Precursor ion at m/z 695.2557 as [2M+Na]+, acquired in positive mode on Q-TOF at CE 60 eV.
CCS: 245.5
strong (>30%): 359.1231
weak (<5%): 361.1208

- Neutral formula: C17H16N6O2
- Give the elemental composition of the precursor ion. C34H32N12NaO4+
